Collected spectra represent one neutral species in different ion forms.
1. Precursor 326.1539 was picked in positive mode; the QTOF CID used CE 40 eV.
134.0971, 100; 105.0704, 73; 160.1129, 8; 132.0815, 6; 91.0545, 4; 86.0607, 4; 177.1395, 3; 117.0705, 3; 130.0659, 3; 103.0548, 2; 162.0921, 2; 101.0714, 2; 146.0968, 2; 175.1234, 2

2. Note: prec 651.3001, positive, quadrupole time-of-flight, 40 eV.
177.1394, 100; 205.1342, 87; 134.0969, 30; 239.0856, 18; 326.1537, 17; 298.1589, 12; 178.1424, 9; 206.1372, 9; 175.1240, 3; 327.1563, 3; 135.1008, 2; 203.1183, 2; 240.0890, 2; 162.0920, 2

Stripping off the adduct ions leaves 325.1466 from 326.1539 as [M+H]+; 325.1464 from 651.3001 as [2M+H]+.
Question: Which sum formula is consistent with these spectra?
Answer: C15H23N3O3S
Question: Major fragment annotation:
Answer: from the [2M+H]+ precursor, 205.1342 C12H17N2O+, 177.1394 C11H17N2+, 175.1240 C11H15N2+, 134.0969 C9H12N+
Question: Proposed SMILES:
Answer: CC(C)NS(=O)(=O)N1CCCNC(=O)C1Cc1ccccc1
